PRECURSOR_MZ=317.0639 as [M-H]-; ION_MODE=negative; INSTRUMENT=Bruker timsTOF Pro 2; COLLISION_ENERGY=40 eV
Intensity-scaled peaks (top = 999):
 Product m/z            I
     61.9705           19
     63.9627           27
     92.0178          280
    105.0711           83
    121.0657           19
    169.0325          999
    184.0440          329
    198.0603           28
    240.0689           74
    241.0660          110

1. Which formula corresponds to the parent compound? C12H18N2O4S2
2. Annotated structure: CCc1ccccc1S(=O)(=O)NCC(=O)N=S(C)(C)=O
